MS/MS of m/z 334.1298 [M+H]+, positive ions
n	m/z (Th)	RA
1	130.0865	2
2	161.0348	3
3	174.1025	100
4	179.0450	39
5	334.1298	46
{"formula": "C18H15N5O2", "fragments": "174.1025 C10H12N3+, 161.0348 C8H5N2O2+", "groups": "amide; benzene ring; furan; pyrazole", "smiles": "Cc1ccn(-c2cccc(NC(=O)c3cc(-c4ccoc4)n[nH]3)c2)n1", "instrument": "Orbitrap ID-X", "collision_energy": "NCE 20%"}
